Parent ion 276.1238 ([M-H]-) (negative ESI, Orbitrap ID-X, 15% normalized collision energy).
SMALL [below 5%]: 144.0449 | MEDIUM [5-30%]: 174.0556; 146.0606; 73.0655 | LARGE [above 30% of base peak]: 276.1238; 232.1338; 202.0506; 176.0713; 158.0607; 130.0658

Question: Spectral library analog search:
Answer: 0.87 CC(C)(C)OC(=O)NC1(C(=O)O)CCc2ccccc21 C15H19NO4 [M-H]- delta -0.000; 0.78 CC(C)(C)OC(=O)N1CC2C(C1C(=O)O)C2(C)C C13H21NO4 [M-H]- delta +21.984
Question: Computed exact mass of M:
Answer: 277.1314
Question: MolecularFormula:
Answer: C15H19NO4
Question: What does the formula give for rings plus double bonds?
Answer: 7
Question: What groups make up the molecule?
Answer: carboxylic acid; carbamate; benzene ring
Question: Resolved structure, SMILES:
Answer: CC(C)(C)OC(=O)N1c2ccccc2CCC1C(=O)O
